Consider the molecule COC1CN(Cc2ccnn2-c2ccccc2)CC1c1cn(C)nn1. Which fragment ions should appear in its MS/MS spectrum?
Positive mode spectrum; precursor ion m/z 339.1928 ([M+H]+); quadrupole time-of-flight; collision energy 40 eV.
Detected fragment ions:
**BIG PEAKS, > 30 %** 157.077 [C10H9N2+], 130.066
**MID-SIZE PEAKS, 5–30 %** 117.058, 156.069 [C10H8N2+]
**SMALL PEAKS, ≤ 5 %** 103.055
CCS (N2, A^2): 177.4
